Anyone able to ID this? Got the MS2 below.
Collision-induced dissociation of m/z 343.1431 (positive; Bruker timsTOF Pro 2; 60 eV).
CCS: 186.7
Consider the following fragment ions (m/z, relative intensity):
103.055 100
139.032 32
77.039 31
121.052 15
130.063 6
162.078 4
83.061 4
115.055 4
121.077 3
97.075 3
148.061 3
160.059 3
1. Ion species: [M+H]+
2. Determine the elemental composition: C17H19ClN6
3. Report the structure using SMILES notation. Clc1ccccc1CCN1CCN(c2ccc3nncn3n2)CC1
